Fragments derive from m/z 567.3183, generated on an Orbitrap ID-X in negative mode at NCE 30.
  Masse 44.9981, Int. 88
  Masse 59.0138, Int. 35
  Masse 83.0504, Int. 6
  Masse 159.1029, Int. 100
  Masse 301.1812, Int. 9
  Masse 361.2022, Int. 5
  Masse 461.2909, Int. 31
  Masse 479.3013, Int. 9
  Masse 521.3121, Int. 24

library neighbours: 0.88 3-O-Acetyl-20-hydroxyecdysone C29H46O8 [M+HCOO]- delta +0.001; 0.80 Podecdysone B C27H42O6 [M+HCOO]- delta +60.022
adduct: [M+HCOO]-
formula: C29H46O8
smiles: OC1CC2C(=O)C=C3C(CCC4(C)C(C(C)(O)C(O)CCC(C)(C)O)CCC34O)C2(C)CC1OC(C)=O
name: 2-O-Acetyl-20-hydroxyecdysone
reported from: Rhaponticum carthamoides
